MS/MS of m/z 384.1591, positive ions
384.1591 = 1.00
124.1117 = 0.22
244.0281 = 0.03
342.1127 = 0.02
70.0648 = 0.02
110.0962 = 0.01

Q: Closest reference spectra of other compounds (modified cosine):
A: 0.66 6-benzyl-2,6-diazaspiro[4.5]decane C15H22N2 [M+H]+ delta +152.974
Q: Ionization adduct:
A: [M+H]+
Q: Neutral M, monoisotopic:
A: 383.1515
Q: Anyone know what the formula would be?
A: C17H25N3O5S
Q: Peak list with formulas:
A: 244.0281 C9H10NO5S+, 124.1117 C8H14N+
Q: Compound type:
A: Benzene and substituted derivatives / Benzenesulfonamides
Q: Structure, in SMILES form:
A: C=CCN1CCCC1CNC(=O)c1cc(S(N)(=O)=O)cc(OC)c1OC
Q: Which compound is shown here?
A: Veralipride
Q: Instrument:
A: Orbitrap ID-X
Q: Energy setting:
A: NCE 20%
